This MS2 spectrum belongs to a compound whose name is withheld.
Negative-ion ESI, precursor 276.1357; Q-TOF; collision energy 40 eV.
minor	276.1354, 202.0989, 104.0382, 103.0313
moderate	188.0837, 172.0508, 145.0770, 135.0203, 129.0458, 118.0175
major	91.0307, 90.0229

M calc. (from [M-H]-): 276.1357 + 1.0073 = 277.1430 Da
Within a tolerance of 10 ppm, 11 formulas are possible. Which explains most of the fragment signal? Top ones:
C14H19N3O3 +1.2 ppm, 100%
C12H21F2N3S +2.0 ppm, 67%
C8H20N7O2P +4.9 ppm, 90%
C12H16FN7 -7.7 ppm, 79%
Top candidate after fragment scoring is C14H19N3O3 at +1.2 ppm with RDBE 7.
Consistent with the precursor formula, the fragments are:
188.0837 C10H10N3O-, loss of C4H8O2
145.0770 C9H9N2-, loss of C5H9NO3
118.0175 C6H2N2O-, loss of C8H16NO2
91.0307 C5H3N2-, loss of C9H15NO3
90.0229 C5H2N2-, loss of C9H16NO3
Fragment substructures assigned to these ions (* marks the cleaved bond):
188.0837 *N(CC(*)(C)C)C(=O)c1cc(C#N)c[nH]1
118.0175 *C(=O)c1cc(C#N)c[nH]1
91.0307 *c1cc(C#N)c[nH]1
90.0229 *c1cc(C#N)c[nH]1
The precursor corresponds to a C14H19N3O3 species with structure COCC1CN(C(=O)c2cc(C#N)c[nH]2)CC(C)(C)O1.
